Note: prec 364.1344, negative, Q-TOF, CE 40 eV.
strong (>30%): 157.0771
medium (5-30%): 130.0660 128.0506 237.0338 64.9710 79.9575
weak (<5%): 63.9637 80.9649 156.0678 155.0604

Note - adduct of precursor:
[M-H]-
Give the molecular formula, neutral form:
C17H23N3O4S
Annotated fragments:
237.0338 C10H9N2O3S-; 157.0771 C10H9N2-; 130.0660 C9H8N-; 128.0506 C9H6N-; 64.9710 HO2S-
Report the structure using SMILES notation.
CC1CCN(S(=O)(=O)NC(Cc2c[nH]c3ccccc23)C(=O)O)CC1
